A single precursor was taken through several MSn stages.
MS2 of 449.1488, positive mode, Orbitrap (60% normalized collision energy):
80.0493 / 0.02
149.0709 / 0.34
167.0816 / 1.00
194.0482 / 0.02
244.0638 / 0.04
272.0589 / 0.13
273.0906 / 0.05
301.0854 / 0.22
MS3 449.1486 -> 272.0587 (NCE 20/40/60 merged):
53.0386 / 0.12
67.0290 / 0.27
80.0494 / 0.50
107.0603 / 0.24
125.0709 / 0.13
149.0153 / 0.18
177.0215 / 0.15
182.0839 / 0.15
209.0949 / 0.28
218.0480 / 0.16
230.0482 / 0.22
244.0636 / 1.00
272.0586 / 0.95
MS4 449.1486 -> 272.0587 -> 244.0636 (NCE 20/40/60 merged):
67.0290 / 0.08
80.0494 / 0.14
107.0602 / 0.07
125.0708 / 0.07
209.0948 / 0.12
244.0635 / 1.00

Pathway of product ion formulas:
C23H22ClN6O2+ -(C9H11N3O)-> C14H11ClN3O+ -(CO)-> C13H11ClN3+
{"adduct": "[M+H]+", "formula": "C23H21ClN6O2", "smiles": "O=C(c1n[nH]c2c1CCCC2)N1CCc2c(nc3cc(-c4ccccc4Cl)[nH]n3c2=O)C1"}
